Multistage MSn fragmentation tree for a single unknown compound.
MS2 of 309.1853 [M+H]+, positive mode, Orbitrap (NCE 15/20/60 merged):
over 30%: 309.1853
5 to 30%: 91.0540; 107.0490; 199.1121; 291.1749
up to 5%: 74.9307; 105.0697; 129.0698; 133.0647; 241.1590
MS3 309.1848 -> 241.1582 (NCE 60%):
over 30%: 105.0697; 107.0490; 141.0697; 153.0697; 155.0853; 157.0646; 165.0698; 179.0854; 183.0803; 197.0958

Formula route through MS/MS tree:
C21H25O2+ -(C4H4O)-> C17H21O+
formula	C21H24O2
class	Steroids and steroid derivatives / Estrane steroids
name	Gestrinone
smiles	C#CC1(O)CCC2C3CCC4=CC(=O)CCC4=C3C=CC21CC
